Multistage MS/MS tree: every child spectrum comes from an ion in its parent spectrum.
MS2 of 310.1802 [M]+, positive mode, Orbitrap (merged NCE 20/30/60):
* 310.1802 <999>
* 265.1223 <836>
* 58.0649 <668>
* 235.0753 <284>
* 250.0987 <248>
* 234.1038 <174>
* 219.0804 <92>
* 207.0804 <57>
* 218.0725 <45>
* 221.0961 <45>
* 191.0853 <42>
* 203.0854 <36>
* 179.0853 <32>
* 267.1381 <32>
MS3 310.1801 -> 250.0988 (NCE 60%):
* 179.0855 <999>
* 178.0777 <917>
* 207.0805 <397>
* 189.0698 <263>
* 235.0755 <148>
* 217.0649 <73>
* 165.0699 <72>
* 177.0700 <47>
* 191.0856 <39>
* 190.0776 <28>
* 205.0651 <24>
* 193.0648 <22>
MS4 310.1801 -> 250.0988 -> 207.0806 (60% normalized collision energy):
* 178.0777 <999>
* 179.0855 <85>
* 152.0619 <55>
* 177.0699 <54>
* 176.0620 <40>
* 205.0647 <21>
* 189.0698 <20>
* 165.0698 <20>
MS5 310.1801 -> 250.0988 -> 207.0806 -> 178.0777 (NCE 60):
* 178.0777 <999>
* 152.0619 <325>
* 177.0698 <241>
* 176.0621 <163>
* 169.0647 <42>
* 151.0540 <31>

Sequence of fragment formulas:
C20H24NO2+ -(C3H10N)-> C17H14O2+ -(C2H3O)-> C15H11O+ -(CHO)-> C14H10+
1. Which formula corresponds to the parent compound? C20H24NO2+
2. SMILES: COc1cc2c3c(c1OC)-c1ccccc1CC3[N+](C)(C)CC2
3. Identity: N-Methylnuciferine
